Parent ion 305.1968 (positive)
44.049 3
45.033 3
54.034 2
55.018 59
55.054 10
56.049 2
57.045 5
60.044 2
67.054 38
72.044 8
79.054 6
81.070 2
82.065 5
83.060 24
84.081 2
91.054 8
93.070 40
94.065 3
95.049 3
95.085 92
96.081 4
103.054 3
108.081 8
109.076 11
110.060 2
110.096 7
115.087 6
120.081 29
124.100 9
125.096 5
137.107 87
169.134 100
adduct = [M+H]+
neutral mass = 304.1899
candidate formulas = C16H24N4O2 (-1.3 ppm), C11H25ClN8 (+1.5 ppm), C11H24F4N4O (+3.0 ppm), C15H28O6 (+3.1 ppm), C9H24N10S (-3.6 ppm); 7 CHNOPSFCl formulas within 5 ppm
formula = C16H24N4O2
precursor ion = C16H25N4O2+
rdbe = 7
groups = methoxy, pyrazole
smiles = COCC1(c2noc(CCn3cc(C)cn3)n2)CCCCC1
instrument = Orbitrap ID-X
collision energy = NCE 60%
